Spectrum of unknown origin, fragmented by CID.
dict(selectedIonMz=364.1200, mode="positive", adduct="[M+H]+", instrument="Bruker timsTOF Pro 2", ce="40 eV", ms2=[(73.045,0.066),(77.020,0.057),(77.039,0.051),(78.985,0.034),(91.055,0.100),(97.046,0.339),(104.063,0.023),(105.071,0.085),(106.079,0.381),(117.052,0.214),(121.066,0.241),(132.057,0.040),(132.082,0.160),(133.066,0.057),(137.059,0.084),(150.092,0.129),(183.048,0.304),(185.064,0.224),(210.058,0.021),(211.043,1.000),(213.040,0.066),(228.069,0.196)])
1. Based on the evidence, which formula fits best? C16H20F3NO3S
2. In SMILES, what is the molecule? Cc1cc(S(C)(=O)=O)cc(C(=O)NC(C)(C2CC2)C(F)(F)F)c1C
